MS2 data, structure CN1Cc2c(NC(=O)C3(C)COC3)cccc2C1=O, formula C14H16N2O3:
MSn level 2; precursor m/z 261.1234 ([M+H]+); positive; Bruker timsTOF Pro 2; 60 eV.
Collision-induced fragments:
strong (>30%): 161.072 162.079 77.039 104.050 147.056 119.061 130.066 131.073 146.062 106.066 132.045 134.061
